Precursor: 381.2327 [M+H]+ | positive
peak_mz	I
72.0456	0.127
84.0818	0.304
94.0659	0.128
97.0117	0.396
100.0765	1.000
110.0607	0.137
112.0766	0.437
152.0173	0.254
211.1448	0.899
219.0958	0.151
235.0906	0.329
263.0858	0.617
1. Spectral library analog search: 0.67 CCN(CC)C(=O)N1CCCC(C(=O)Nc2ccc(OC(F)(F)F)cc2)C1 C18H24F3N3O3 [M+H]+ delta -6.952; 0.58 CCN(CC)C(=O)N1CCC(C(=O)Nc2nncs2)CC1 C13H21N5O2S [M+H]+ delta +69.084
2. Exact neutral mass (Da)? 380.2246
3. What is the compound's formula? C19H32N4O2S
4. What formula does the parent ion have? C19H33N4O2S+
5. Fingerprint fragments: 84.0818 = tetrahydropyridinium (piperidine type)
6. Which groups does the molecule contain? amide, tertiary amine, urea, piperidine, thiophene
7. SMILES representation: CCN(CC)C(=O)N1CCCC(C(=O)NCC(c2cccs2)N(C)C)C1
8. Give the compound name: N3-[2-(dimethylamino)-2-(thiophen-2-yl)ethyl]-N1,N1-diethylpiperidine-1,3-dicarboxamide
9. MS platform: Bruker timsTOF Pro 2
10. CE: 40 eV
11. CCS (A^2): 188.6
